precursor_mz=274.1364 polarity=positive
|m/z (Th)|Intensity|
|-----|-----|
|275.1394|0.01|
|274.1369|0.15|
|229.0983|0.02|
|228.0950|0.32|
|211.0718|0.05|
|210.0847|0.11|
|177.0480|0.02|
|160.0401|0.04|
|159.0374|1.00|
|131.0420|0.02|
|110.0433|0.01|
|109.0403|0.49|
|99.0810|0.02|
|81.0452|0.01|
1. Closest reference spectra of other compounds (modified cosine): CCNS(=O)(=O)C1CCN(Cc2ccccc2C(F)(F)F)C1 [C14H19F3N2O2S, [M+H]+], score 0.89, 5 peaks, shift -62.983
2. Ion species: [M+H]+
3. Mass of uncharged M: 273.1289
4. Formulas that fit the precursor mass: C12H17F2N3O2 (+0.9 ppm), C13H21FNO2P (-1.0 ppm), C14H21ClFNO (-1.6 ppm), C15H16FN3O (+5.1 ppm); 15 CHNOPSFCl formulas within 10 ppm
5. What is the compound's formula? C12H17F2N3O2
6. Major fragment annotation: 228.0950 C10H12F2N3O+; 210.0847 C10H10F2N3+; 159.0374 C6H5F2N2O+
7. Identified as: 1-(difluoromethyl)-5-methyl-N-[(1s,3s)-3-ethoxycyclobutyl]-1H-pyrazole-3-carboxamide
8. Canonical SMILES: CCOC1CC(NC(=O)c2cc(C)n(C(F)F)n2)C1
9. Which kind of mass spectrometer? Bruker timsTOF Pro 2
10. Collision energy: stepped 20/40/60 eV
11. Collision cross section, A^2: 159.9
